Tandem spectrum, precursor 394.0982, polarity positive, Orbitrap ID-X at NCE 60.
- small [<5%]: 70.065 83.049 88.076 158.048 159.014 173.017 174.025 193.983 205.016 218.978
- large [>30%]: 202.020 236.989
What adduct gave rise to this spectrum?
[M+H]+
Composition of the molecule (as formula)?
C18H20ClN3O3S
Output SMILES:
C12(CCOC1)CN(C(=O)Nc1cccnc1-c1ccc(Cl)s1)CC(C)O2
